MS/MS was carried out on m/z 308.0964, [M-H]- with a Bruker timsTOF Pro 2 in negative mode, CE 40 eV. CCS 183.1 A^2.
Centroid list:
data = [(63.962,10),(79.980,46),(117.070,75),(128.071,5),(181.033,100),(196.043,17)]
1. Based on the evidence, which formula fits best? C15H19NO4S
2. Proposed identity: (2S)-3-cyclopropyl-2-[(1RS,2SR)-2-phenylcyclopropanesulfonamido]propanoic acid
3. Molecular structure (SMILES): O=C(O)C(CC1CC1)NS(=O)(=O)C1CC1c1ccccc1
